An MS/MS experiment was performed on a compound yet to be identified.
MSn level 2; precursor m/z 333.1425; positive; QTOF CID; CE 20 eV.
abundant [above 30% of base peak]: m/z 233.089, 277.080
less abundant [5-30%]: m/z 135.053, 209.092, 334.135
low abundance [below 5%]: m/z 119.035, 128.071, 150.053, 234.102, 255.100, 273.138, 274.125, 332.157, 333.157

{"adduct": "[M+Na]+", "formula": "C15H22N2O5", "smiles": "Cc1cc(CNC(=O)C2(C(=O)OC(C)(C)C)CCCO2)no1", "name": "tert-butyl 2-{[(5-methyl-1,2-oxazol-3-yl)methyl]carbamoyl}oxolane-2-carboxylate"}
